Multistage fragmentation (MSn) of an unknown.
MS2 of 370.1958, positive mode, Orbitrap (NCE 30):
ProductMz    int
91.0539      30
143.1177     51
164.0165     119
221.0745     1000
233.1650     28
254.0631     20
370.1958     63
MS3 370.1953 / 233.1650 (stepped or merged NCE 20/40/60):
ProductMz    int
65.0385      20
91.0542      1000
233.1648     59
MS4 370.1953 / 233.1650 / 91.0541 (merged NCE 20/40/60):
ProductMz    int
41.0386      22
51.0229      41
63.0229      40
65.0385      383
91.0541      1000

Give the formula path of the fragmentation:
C21H28N3OS+, minus C7H7NS gives C14H21N2O+, minus C7H14N2O gives C7H7+
ADDUCT	[M+H]+
FORMULA	C21H27N3OS
CLASS	Organoheterocyclic compounds > Thienopyrroles
SMILES	CC(C)N(CCCNC(=O)c1cc2sccc2n1C)Cc1ccccc1
